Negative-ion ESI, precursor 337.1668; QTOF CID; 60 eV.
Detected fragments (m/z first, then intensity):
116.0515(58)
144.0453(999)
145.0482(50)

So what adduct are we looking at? [M-H]-
Candidate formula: C19H22N4O2
Write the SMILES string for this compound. Cc1cc(NC(=O)COc2cccc3cccnc23)n(C(C)(C)C)n1
